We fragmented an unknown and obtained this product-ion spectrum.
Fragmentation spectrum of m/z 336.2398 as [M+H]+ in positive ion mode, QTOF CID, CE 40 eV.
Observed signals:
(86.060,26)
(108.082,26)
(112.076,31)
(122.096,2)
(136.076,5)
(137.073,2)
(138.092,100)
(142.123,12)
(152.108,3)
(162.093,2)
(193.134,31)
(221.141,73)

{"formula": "C17H29N5O2", "smiles": "CC1(C)CN(CCN(C)C(=O)C2CCc3nnn(C)c3C2)CCO1"}
